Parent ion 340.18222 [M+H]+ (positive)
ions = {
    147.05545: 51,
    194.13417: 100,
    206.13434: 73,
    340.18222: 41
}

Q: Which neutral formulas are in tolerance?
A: C14H30ClN3O2S (+0.6 ppm), C20H22FN3O (+0.7 ppm), C17H23F2N3O2 (-2.6 ppm), C23H21N3 (+4.1 ppm); 16 CHNOPSFCl formulas within 5 ppm
Q: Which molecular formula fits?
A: C20H22FN3O
Q: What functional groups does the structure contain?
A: phenol, tertiary amine, benzene ring, piperidine, imidazole, aryl fluoride
Q: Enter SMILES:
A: n1c(CN2CCC(Cc3ccccc3F)CC2)[nH]c2cc(O)ccc12
Q: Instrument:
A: Orbitrap ID-X
Q: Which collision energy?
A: NCE 20%
